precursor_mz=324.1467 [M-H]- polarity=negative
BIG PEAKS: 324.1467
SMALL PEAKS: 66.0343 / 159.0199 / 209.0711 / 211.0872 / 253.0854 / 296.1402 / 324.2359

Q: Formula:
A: C17H19N5O2
Q: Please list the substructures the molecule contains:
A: amide; benzene ring
Q: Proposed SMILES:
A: CC(C)n1nnc2ccc(NC(=O)CCn3cccc3)cc2c1=O
Q: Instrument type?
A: Orbitrap ID-X
Q: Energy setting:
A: NCE 20
